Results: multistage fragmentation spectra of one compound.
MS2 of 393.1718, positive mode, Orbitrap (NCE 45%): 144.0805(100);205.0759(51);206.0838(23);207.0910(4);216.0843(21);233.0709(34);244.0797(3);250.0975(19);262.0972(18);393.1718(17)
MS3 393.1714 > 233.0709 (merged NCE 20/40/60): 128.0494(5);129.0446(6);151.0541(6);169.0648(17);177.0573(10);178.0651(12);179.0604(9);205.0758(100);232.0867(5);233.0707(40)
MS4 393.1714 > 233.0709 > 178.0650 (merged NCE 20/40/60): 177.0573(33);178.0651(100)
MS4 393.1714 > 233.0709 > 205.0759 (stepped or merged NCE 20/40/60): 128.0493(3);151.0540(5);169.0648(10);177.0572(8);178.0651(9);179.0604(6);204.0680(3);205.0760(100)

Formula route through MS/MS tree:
C25H21N4O+ -(C10H12N2)-> C15H9N2O+ -(C2HNO)-> C13H8N+
C25H21N4O+ -(C10H12N2)-> C15H9N2O+ -(CO)-> C14H9N2+
By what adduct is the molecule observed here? [M+H]+
Proposed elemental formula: C25H20N4O
Classification: Quinolines and derivatives / Quinoline carboxamides
Compound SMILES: O=C(NCCc1c[nH]c2ccccc12)c1cc(-c2ccncc2)nc2ccccc12
